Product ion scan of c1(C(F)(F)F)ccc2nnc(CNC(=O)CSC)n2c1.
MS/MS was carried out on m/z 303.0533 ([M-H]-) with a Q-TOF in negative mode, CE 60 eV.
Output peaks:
65.0155	4
74.0038	18
89.0150	8
95.0051	35
116.0257	100
119.0048	66
126.0099	19
135.0340	6
139.0133	6
143.0222	3
143.0245	3
146.0126	5
146.0158	18
166.0226	6
167.0365	4
171.0220	4
186.0267	3
186.0307	3
CCS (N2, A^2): 159.0
